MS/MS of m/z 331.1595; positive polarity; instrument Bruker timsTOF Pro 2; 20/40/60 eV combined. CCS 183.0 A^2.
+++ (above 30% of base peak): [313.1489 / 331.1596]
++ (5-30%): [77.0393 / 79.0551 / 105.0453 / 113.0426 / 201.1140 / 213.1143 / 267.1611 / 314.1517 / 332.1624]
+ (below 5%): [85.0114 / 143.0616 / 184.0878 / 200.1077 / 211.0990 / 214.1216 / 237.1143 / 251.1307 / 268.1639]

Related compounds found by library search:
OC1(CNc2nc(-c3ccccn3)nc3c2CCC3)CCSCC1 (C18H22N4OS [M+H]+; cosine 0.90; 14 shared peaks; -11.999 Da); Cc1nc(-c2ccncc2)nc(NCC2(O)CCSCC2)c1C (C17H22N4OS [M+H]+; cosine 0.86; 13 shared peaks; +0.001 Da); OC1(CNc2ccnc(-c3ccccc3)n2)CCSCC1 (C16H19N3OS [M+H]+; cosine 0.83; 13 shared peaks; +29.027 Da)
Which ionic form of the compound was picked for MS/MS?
[M+H]+
Candidate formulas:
C13H25ClF2N2O3 (+0.1 ppm), C17H22N4OS (+2.4 ppm), C15H27N2O2PS (-2.6 ppm), C19H23ClN2O (+7.1 ppm); 46 CHNOPSFCl formulas within 10 ppm
Which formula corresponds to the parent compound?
C17H22N4OS
Which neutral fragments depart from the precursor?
H2O (water) to 313.1489
Which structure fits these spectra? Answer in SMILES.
Cc1nc(-c2ccccn2)nc(NCC2(O)CCSCC2)c1C
